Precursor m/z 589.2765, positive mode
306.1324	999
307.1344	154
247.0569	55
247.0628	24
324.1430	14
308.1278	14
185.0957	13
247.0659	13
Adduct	[2M+Na]+
Formula	C15H17N5O
Fragments	306.1324 C15H17N5NaO+; 247.0569 C12H8N4NaO+
Smiles	CC(C)NC(=O)NCc1nc(-c2cccc(C#N)c2)c[nH]1
Instrument	Bruker timsTOF Pro 2
Collision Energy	40 eV
Ccs	225.6
